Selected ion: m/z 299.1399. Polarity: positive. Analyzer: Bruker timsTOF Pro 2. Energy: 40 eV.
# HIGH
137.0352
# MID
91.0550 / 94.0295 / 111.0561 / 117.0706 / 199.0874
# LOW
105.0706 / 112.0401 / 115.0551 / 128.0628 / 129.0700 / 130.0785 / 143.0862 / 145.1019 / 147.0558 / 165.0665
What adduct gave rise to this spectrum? [M+H]+
Write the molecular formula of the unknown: C17H18N2O3
Predicted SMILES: O=C(Nc1ncccc1O)C1CCCOC1c1ccccc1
